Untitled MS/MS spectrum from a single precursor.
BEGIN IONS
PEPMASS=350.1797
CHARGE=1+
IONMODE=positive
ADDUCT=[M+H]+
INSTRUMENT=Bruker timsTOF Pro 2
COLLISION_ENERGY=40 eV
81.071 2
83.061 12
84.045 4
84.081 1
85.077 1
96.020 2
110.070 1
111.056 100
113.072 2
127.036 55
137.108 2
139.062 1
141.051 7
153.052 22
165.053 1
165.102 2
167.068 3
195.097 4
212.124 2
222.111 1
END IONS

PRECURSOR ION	C17H22F2N5O+
FORMULA	C17H21F2N5O
RDBE	9
SMILES	CC1(Cc2ccc(F)c(F)c2)CCCN1C(=O)c1cn(CCN)nn1
